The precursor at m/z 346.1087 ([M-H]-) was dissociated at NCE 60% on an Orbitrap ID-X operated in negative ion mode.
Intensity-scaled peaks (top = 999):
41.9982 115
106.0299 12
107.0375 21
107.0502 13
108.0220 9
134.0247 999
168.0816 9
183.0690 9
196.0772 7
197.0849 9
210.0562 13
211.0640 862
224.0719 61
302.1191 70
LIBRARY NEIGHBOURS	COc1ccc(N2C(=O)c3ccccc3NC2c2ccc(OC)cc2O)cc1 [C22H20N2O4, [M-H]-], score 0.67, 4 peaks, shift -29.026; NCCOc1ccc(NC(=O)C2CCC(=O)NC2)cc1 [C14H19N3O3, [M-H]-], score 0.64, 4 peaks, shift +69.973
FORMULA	C21H17NO4
FRAGMENTS	211.0640 C13H9NO2-, 134.0247 C7H4NO2-, 41.9982 CNO-
GROUPS	carboxylic acid; amide; benzene ring
SMILES	Cc1ccc(Oc2ccc(NC(=O)c3ccccc3C(=O)O)cc2)cc1
